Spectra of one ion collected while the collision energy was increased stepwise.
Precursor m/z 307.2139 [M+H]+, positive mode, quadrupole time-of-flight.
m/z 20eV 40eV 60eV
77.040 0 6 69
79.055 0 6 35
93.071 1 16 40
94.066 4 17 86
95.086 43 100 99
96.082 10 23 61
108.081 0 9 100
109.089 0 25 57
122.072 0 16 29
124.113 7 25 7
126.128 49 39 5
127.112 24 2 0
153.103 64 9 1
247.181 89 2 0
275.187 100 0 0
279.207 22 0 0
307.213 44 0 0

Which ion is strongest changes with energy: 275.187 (C15H23N4O+) at the low end, 108.081 (C7H10N+) at the high end.
What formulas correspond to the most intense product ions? 275.187 C15H23N4O+, 127.112 C8H15O+, 126.128 C8H16N+, 124.113 C8H14N+, 122.072 C6H8N3+, 109.089 C7H11N+, 108.081 C7H10N+, 96.082 C6H10N+. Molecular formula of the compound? C16H26N4O2. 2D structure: COC1(C)CC(N(C)C(=O)C2CCc3[nH]nnc3C2)C1(C)C. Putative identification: N-(3-methoxy-2,2,3-trimethylcyclobutyl)-N-methyl-4,5,6,7-tetrahydro-1H-1,2,3-benzotriazole-5-carboxamide.
